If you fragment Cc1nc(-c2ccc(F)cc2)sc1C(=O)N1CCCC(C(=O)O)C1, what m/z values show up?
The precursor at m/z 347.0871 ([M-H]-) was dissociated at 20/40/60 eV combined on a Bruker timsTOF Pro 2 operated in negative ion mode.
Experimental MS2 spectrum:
STRONG (>30%)	347.088; 192.029; 70.996
MEDIUM (5-30%)	303.098
Ion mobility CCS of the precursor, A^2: 186.5
